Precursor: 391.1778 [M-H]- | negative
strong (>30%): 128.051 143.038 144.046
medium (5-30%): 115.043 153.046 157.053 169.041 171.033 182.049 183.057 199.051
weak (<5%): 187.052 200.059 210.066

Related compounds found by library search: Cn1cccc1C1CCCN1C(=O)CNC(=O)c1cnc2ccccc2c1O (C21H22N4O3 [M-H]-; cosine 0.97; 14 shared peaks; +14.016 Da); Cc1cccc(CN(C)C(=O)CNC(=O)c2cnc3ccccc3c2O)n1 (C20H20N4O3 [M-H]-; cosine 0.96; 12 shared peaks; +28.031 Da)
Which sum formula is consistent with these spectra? C22H24N4O3
What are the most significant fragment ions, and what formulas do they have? 169.041 C10H5N2O-, 144.046 C9H6NO-, 128.051 C9H6N-
Name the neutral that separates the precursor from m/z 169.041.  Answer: C12H18N2O2
rdbe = 13
SMILES: Cn1cccc1C1CCCCN1C(=O)CNC(=O)c1cnc2ccccc2c1O
Instrument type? Bruker timsTOF Pro 2
CE: 60 eV
Collision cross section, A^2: 195.0
